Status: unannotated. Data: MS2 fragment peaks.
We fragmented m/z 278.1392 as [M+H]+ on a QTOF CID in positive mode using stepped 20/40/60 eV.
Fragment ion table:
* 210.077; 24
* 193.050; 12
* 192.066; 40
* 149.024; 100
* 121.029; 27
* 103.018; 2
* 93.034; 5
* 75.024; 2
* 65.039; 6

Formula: C15H19NO4
Smiles: O=C(O)c1ccc(C(=O)NCCOC2CCCC2)cc1
Name: 4-{[2-(cyclopentyloxy)ethyl]carbamoyl}benzoic acid
